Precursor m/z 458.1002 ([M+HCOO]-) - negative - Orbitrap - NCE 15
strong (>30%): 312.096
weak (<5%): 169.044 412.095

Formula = C18H18F3N3O3S
Smiles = CC(C)c1cc(=O)n2c(n1)SCC2CC(=O)Nc1ccc(OC(F)(F)F)cc1
